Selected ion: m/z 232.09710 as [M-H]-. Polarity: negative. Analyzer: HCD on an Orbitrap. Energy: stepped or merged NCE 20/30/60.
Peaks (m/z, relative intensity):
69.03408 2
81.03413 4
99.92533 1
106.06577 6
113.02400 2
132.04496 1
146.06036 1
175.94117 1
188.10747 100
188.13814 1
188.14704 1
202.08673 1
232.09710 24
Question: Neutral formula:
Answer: C13H15NO3
Question: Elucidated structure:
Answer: OC(=O)C1CCC(=O)N(c2ccccc2C)C1
Question: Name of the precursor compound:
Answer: 1-(2-methylphenyl)-6-oxopiperidine-3-carboxylic acid
